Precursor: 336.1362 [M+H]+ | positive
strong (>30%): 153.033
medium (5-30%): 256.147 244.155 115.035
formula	C16H18FN3O4
smiles	COc1cc(C(=O)NC2COCC2Oc2cnn(C)c2)ccc1F
instrument	Bruker timsTOF Pro 2
collision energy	20 eV
ccs	194.4
